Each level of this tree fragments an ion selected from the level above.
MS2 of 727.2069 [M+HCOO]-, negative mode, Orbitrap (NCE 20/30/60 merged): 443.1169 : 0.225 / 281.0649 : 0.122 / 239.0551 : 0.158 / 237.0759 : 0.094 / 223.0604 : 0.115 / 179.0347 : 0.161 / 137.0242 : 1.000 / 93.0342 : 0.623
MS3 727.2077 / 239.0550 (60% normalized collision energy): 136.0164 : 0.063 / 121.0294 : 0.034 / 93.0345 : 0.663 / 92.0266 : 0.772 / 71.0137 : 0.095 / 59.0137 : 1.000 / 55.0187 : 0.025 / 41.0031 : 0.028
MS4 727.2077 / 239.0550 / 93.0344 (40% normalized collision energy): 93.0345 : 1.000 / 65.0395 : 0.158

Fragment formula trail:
C32H39O19-, minus C21H28O13 gives C11H11O6-, minus C5H6O5 gives C6H5O-
Formula	C31H38O17
Name	Tenuifoliside A
Smiles	COc1cc(C=CC(=O)OC2C(O)C(CO)OC2(CO)OC2OC(COC(=O)c3ccc(O)cc3)C(O)C(O)C2O)cc(OC)c1OC
